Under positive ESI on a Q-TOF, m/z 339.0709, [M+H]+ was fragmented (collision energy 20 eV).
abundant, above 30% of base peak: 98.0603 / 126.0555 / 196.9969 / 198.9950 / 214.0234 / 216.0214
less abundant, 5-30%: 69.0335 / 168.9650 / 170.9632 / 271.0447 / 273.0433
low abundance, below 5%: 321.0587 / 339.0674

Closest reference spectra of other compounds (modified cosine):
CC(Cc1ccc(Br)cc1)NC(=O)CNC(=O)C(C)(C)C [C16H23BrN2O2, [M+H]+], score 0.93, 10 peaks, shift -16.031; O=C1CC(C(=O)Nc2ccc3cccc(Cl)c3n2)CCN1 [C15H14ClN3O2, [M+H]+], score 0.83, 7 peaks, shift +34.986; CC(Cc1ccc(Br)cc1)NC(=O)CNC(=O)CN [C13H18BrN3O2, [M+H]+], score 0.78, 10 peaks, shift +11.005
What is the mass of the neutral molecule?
338.0630
Formula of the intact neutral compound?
C15H19BrN2O2
Unsaturation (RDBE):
7
Anyone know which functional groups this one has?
amide, benzene ring, aryl bromide
SMILES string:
CC(Cc1ccc(Br)cc1)NC(=O)CNC(=O)C1CC1
